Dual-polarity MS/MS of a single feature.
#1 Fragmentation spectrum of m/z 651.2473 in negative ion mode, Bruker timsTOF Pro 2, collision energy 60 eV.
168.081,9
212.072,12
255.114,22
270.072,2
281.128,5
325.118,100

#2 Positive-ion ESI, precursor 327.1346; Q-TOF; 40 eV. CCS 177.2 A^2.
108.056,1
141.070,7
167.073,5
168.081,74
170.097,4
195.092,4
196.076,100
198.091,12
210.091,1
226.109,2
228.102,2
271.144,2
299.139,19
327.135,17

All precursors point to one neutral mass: 326.1273 from 651.2473 as [2M-H]-, 326.1273 from 327.1346 as [M+H]+.
1. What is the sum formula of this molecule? C18H18N2O4
2. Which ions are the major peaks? from the [M+H]+ precursor, 299.139 C17H19N2O3+, 198.091 C13H12NO+, 196.076 C13H10NO+, 168.081 C12H10N+, 167.073 C12H9N+
3. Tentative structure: Cc1nc(-c2ccccc2)ccc1C(=O)N1CCOC(C(=O)O)C1
